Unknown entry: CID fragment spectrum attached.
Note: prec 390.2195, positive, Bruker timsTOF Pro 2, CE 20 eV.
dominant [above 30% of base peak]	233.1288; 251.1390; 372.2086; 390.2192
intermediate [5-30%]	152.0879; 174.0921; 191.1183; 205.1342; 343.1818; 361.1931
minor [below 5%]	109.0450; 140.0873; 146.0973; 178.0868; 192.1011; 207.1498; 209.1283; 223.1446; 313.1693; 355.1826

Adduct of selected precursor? [M+H]+
Neutral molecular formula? C21H28FN3O3
Q: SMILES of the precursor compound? O=C(C)NCC12CC(C(=O)N(C)Cc3cccc(F)c3)(C1)C1(CCNCC1)O2
